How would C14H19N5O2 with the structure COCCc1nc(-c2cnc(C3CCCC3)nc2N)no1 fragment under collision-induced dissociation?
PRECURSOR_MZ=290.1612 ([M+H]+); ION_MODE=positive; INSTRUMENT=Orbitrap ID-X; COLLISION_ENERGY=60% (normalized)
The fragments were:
<masses>45.0336 55.0179 55.0292 69.0699 96.0808 109.0510 136.0619 147.0666 148.0619 149.0697 162.0774 174.0777 175.0854 189.1136 203.1168 204.1246 205.1086 216.1247 230.1038 258.1349</masses>
<heights>4 4 3 5 3 3 7 4 6 11 13 5 4 31 3 100 44 4 6 24</heights>
<ion>"C2H5O+" "" "C2H3N2+" "C5H9+" "" "" "C5H6N5+" "" "C6H6N5+" "C6H7N5+" "C7H8N5+" "C8H8N5+" "" "C10H13N4+" "" "C10H14N5+" "C10H13N4O+" "C11H14N5+" "C11H12N5O+" "C13H16N5O+"</ion>
